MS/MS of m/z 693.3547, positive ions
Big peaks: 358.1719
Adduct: [2M+Na]+
Formula: C15H24F3N3O2
Precursor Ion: C30H48F6N6NaO4+
Rdbe: 4
Instrument: Bruker timsTOF Pro 2
Collision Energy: stepped 20/40/60 eV
Ccs: 245.8
